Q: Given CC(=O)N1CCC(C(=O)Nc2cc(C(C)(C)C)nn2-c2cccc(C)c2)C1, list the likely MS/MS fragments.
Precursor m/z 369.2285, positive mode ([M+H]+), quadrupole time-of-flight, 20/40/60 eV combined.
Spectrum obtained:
faint: 132.071 147.093 186.104 214.135 242.166 256.145 313.167
moderate: 98.061 174.104
intense: 230.166 369.231
